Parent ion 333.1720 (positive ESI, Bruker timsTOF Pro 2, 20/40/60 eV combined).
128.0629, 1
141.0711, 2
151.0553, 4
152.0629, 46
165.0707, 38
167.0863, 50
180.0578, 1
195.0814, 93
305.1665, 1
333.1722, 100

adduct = [M+H]+
formula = C20H20N4O
smiles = Cc1ccccc1-c1ccccc1C(=O)N1CCCn2nncc2C1
